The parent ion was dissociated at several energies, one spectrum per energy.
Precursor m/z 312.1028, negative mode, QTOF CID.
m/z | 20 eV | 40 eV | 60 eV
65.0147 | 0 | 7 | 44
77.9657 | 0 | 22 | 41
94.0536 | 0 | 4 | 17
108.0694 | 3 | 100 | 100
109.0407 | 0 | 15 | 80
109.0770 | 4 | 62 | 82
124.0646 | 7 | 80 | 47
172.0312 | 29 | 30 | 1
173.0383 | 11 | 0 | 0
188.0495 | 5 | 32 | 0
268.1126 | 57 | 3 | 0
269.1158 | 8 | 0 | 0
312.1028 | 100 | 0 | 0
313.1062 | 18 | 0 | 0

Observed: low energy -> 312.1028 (C13H18N3O4S-) base peak; high energy -> 108.0694 (C6H8N2-) base peak.
Q: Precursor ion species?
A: [M-H]-
Q: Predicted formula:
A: C13H19N3O4S
Q: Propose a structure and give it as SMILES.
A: CC(C)c1nc(S(=O)(=O)N2CC3(C)CC2(C(=O)O)C3)c[nH]1
